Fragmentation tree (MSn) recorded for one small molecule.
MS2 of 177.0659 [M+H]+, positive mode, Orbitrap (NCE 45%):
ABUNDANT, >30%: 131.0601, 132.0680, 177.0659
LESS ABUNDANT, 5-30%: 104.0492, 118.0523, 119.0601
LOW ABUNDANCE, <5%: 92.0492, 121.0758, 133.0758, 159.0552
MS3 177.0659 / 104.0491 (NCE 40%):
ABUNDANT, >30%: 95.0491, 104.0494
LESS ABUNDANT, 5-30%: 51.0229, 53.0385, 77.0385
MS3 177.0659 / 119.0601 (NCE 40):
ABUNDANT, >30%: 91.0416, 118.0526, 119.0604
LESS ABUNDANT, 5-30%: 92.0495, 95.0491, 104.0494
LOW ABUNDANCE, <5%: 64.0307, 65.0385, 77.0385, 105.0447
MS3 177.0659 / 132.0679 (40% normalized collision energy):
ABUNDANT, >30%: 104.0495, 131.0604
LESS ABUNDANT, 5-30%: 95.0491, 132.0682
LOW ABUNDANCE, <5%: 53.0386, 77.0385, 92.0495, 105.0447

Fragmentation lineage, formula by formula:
C9H9N2O2+, minus C2H2O2 gives C7H7N2+
C9H9N2O2+, minus CHO2 gives C8H8N2+
Assigned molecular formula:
C9H8N2O2
Report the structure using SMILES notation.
O=C(O)Cn1cnc2ccccc21
